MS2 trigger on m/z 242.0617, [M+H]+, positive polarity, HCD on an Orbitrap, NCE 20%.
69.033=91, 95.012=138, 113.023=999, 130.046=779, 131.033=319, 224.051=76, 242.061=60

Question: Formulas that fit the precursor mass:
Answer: C9H11F4NS (-1.7 ppm), C8H14Cl2FN3 (-1.9 ppm), C8H16ClNO3S (+2.0 ppm), C11H9F2NO3 (-2.6 ppm); 11 CHNOPSFCl formulas within 5 ppm
Question: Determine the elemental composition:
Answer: C11H9F2NO3
Question: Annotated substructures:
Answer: carboxylic acid, amide, benzene ring, aryl fluoride
Question: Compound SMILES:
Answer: O=C(O)C1(C(=O)Nc2c(F)cccc2F)CC1
